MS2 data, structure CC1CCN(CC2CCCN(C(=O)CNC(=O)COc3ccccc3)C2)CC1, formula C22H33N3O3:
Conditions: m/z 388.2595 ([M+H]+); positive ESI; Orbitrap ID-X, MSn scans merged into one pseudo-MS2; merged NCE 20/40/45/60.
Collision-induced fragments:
strong (>30%): 98.096 112.112 197.201
medium (5-30%): 44.050 77.039 95.049 107.049 388.260
